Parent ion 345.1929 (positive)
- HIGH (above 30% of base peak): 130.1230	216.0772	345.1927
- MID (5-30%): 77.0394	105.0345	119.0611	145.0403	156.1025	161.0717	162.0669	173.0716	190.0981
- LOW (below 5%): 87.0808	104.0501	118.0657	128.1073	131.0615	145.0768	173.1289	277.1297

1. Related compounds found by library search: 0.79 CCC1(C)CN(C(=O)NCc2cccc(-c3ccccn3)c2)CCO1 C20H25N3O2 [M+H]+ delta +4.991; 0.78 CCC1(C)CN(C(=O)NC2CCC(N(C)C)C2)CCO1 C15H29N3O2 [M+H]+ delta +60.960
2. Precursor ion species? [M+H]+
3. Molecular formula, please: C18H24N4O3
4. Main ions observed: 216.0772 C11H10N3O2+, 173.0716 C10H9N2O+, 130.1230 C7H16NO+
5. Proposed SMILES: CCC1(C)CN(C(=O)NCCc2nnc(-c3ccccc3)o2)CCO1
6. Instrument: Bruker timsTOF Pro 2
7. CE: 20/40/60 eV combined
8. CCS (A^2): 187.4
